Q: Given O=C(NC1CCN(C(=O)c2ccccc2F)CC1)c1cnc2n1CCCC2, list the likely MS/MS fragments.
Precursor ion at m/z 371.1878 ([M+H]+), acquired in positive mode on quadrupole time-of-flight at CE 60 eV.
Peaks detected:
* 81.045: 0.05
* 82.053: 0.04
* 94.066: 0.05
* 95.030: 0.08
* 107.025: 0.21
* 121.040: 0.02
* 121.077: 0.08
* 123.025: 0.35
* 123.092: 0.14
* 149.071: 1.00
* 166.099: 0.08
CCS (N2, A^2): 188.4
